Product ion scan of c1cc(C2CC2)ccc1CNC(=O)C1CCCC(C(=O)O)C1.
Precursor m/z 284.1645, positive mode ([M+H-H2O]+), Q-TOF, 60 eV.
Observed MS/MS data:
mz: 91.055 intensity: 100 ann: C7H7+
mz: 115.054 intensity: 62 ann: C9H7+
mz: 116.063 intensity: 43 ann: C9H8+
mz: 131.085 intensity: 24 ann: C10H11+
mz: 128.063 intensity: 13 ann: C10H8+
mz: 105.070 intensity: 10 ann: C8H9+
mz: 129.071 intensity: 9 ann: C10H9+
mz: 103.054 intensity: 7 ann: C8H7+
Collision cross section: 173.8
